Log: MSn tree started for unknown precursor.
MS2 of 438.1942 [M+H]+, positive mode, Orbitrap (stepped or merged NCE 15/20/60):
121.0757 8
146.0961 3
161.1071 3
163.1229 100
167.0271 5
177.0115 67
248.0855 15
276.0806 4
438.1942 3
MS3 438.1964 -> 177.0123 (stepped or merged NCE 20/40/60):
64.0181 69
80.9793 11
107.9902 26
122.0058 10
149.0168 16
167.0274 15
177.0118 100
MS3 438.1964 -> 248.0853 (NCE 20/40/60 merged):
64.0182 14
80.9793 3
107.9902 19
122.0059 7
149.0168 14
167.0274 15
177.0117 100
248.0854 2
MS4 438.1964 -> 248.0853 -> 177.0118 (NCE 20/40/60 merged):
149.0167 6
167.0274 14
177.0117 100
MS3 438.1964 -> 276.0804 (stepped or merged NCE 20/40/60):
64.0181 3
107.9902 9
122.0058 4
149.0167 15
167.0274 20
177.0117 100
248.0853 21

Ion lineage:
C23H28N5O2S+ -(C15H23N3O)-> C8H5N2OS+
C23H28N5O2S+ -(C11H14N2O)-> C12H14N3OS+ -(C4H9N)-> C8H5N2OS+
C23H28N5O2S+ -(C10H14N2)-> C13H14N3O2S+
Question: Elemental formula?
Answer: C23H27N5O2S
Question: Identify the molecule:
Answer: 2-({3-methyl-[1,2]thiazolo[5,4-b]pyridin-5-yl}formamido)-N-[3-(pyrrolidin-1-yl)phenyl]pentanamide
Question: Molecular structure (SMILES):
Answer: CCCC(NC(=O)c1cnc2snc(C)c2c1)C(=O)Nc1cccc(N2CCCC2)c1
